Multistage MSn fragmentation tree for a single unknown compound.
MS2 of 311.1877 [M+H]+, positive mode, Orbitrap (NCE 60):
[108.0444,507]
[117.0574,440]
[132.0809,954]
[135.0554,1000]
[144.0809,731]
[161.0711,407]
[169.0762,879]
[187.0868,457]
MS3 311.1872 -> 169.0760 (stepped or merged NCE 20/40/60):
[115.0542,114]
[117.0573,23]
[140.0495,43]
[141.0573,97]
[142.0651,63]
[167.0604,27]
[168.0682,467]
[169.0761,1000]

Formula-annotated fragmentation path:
C18H23N4O+ -(C7H14N2O)-> C11H9N2+
Deduce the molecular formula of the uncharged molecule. C18H22N4O. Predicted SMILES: CN(C)C(=O)c1cccnc1N1CCC(c2ccccn2)CC1.
